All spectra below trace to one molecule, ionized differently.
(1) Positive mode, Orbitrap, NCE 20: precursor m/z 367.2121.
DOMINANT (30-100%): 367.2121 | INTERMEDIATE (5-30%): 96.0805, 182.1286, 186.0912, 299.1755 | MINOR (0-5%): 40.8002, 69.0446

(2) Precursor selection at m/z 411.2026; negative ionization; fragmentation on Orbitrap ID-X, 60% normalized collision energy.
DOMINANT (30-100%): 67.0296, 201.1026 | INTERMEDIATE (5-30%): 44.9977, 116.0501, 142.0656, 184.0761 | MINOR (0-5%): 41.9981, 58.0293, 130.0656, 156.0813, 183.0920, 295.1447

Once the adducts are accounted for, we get 366.2048 from 367.2121 as [M+H]+, 366.2044 from 411.2026 as [M+HCOO]-.
formula: C21H26N4O2
fragments: from the [M+HCOO]- precursor, 201.1026 C12H13N2O-; 184.0761 C12H10NO-; 142.0656 C10H8N-; 116.0501 C8H6N-; 67.0296 C3H3N2-
smiles: O=C(CCCc1c[nH]c2ccccc12)NC1CC(Cn2ccnc2)CC1O
